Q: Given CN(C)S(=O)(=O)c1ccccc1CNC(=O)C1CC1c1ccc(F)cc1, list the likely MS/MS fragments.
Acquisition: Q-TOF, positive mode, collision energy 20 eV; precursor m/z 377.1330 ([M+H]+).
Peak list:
# abundant
163.056 [C10H8FO+] 332.076 [C17H15FNO3S+]
# less abundant
334.075
# low abundance
135.061 [C9H8F+] 170.028 171.011 215.085 [C9H15N2O2S+] 377.134 [C19H22FN2O3S+]
